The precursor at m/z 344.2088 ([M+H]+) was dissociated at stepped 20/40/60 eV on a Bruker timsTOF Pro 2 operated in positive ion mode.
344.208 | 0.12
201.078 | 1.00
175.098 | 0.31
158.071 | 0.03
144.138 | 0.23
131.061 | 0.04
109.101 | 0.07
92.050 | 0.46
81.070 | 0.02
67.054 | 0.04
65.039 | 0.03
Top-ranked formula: C18H25N5O2
Formula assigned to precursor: C18H26N5O2+
Does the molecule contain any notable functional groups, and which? alcohol, urea, pyridine, pyrazole
Annotation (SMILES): O=C(NCC1(CCO)CCCC1)Nc1ccn(Cc2ccccn2)n1
